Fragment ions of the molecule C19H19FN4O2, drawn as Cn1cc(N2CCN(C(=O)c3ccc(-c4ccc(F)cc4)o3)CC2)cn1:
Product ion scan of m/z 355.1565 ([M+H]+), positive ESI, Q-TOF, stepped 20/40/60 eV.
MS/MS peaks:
133.046 / 999 [C9H6F+]
165.114 / 24
189.035 / 852 [C11H6FO2+]
193.109 / 52
232.078 / 74 [C13H11FNO2+]
312.115 / 54 [C17H15FN3O2+]
355.157 / 310 [C19H20FN4O2+]
